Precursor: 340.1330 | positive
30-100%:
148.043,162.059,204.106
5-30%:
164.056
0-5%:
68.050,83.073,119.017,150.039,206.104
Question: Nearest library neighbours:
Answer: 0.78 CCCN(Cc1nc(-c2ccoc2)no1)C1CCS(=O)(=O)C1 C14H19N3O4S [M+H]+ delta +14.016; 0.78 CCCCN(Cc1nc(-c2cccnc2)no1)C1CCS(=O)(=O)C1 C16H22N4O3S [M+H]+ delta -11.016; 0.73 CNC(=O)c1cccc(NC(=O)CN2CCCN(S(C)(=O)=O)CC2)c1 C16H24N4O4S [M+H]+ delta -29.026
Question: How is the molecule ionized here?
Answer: [M+H]+
Question: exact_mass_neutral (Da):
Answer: 339.1253
Question: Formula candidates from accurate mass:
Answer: C15H21N3O4S (+1.3 ppm), C8H18F5N7S (-2.2 ppm), C13H24ClFN3O2P (-6.3 ppm); 58 CHNOPSFCl formulas within 10 ppm
Question: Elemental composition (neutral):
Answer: C15H21N3O4S
Question: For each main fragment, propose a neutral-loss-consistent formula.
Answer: 204.106 C9H18NO2S+; 162.059 C6H12NO2S+; 148.043 C5H10NO2S+
Question: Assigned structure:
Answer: CCCCN(Cc1nc(-c2ccoc2)no1)C1CCS(=O)(=O)C1
Question: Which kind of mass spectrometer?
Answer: Bruker timsTOF Pro 2
Question: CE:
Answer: 40 eV
Question: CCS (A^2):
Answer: 179.8
